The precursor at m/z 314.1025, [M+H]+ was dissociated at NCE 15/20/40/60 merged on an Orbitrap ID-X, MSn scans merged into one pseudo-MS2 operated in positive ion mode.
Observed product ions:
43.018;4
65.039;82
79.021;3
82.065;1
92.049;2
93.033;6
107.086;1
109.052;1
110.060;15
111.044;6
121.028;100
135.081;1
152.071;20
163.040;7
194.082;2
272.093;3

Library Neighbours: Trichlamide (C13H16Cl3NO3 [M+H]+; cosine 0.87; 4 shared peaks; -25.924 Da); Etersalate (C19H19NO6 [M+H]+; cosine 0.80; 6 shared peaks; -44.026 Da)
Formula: C17H15NO5
Fragments: 163.040 C9H7O3+; 152.071 C8H10NO2+; 121.028 C7H5O2+; 111.044 C6H7O2+; 110.060 C6H8NO+; 93.033 C6H5O+; 65.039 C5H5+; 43.018 C2H3O+
Smiles: CC(=O)Nc1ccc(OC2(C)OC(=O)c3ccccc3O2)cc1
Name: Parcetasal
